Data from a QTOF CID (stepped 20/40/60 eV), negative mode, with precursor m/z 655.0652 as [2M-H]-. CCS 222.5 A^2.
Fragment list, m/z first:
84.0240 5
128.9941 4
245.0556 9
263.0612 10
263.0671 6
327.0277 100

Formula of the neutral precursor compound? C13H13FN2O3S2
Write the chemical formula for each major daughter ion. 327.0277 C13H12FN2O3S2-, 245.0556 C13H10FN2S-, 84.0240 C4H3FN-
Substructures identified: amide; sulfone; thiophene; aryl fluoride
Molecular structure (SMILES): CC1CC(NC(=O)c2cc(F)c[nH]2)c2ccsc2S1(=O)=O
Best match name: 4-fluoro-N-[(2S,4S)-2-methyl-1,1-dioxo-2H,3H,4H-1lambda6-thieno[2,3-b]thiopyran-4-yl]-1H-pyrrole-2-carboxamide
